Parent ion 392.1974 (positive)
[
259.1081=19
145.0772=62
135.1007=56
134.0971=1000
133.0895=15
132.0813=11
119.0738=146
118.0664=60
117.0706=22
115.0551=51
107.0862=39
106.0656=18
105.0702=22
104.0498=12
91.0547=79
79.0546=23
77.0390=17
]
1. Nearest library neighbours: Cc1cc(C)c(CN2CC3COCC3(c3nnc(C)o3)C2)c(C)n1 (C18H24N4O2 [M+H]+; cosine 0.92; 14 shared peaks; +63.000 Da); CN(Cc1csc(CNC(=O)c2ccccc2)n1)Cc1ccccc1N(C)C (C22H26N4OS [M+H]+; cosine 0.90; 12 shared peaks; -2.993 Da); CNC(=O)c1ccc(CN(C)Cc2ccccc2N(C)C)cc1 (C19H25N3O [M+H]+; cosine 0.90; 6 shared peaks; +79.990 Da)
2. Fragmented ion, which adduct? [M+H]+
3. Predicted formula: C23H25N3O3
4. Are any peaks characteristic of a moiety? 91.0547 = benzyl/tropylium
5. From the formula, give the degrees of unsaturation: 13
6. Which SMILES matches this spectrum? Cc1cc(C)c(NC(=O)C2CCOC2c2cnn(-c3ccccc3)c2)cc1CO
7. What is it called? (2S,3S)-N-[5-(hydroxymethyl)-2,4-dimethylphenyl]-2-(1-phenyl-1H-pyrazol-4-yl)oxolane-3-carboxamide
8. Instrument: Bruker timsTOF Pro 2
9. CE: 60 eV
10. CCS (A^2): 190.7
